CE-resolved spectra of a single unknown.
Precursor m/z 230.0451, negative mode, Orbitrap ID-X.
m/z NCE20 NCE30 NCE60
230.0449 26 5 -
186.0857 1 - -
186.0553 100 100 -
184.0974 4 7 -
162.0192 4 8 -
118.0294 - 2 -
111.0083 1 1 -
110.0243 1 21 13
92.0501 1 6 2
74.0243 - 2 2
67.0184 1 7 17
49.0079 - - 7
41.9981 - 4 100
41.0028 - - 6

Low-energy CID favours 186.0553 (C11H8NO2-), whereas high-energy CID favours 41.9981 (CNO-).
Which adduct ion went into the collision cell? [M-H]-. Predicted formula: C12H9NO4. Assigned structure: O=C(O)c1cccc(NC(=O)c2ccco2)c1. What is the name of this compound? 3-(furan-2-amido)benzoic acid.
